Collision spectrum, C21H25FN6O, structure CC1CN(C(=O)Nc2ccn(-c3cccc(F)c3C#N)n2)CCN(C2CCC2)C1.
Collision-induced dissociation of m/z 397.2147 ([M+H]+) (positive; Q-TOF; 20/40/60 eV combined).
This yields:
abundant [>30%]:
169.171 [C10H21N2+]
less abundant [5-30%]:
84.081 [C5H10N+], 195.150 [C11H19N2O+], 229.053 [C11H6FN4O+], 397.216 [C21H26FN6O+]
low abundance [<5%]:
98.097 [C6H12N+], 100.113 [C6H14N+], 112.113 [C7H14N+], 115.123 [C6H15N2+], 127.124 [C7H15N2+], 153.103 [C8H13N2O+], 174.047 [C9H5FN3+], 186.047 [C10H5FN3+]
CCS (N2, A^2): 188.2
